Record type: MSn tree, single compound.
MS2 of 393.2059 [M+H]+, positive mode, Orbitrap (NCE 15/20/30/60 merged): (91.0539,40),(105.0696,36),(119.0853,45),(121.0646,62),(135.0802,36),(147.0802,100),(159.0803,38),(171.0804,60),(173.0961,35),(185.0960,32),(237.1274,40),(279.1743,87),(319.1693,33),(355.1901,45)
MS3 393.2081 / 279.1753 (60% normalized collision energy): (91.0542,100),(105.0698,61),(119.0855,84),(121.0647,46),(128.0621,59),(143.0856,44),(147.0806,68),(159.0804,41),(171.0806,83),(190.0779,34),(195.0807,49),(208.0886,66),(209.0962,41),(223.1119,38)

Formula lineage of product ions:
C22H30FO5+, minus C5H6O3 gives C17H24FO2+
FORMULA: C22H29FO5
SMILES: CC1CC2C3CCC4=CC(=O)C=CC4(C)C3(F)C(O)CC2(C)C1(O)C(=O)CO
